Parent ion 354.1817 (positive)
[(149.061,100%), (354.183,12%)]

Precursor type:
[M+H]+
Give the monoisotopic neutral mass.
353.1739
Which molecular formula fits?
C20H23N3O3
Label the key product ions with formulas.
149.061 C9H9O2+
Canonical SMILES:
CN1C(=O)CC(CNCc2cccc3c2OCCO3)C1c1cccnc1
Which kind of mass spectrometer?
Bruker timsTOF Pro 2
Which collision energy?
20 eV
CCS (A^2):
185.1
